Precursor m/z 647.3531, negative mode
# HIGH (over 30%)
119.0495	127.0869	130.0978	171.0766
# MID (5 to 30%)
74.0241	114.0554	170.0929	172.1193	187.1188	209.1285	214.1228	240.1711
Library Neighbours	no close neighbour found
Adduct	[M-H]-
Neutral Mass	648.3595
Candidate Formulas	C30H48N8O8 (+1.3 ppm), C25H58Cl2N10OS2 (-1.5 ppm), C37H53N4O2PS (-3.6 ppm); 227 CHNOPSFCl formulas within 5 ppm
Formula	C30H48N8O8
Fragments	240.1711 C12H22N3O2-; 214.1228 C14H16NO-; 114.0554 C5H8NO2-; 74.0241 C2H4NO2-
Diagnostic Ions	74.0241 = glycinate
Class	Polypeptides
Groups	carboxylic acid, amide, phenol, alcohol, primary amine, guanidine, benzene ring
Smiles	CC(C)CC(NC(=O)C(Cc1ccc(O)cc1)NC(=O)C(N)CCCN=C(N)N)C(=O)N1CCCC1C(=O)NC(C(=O)O)C(C)O
Name	proctolin
Instrument	Orbitrap ID-X
Collision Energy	NCE 60%
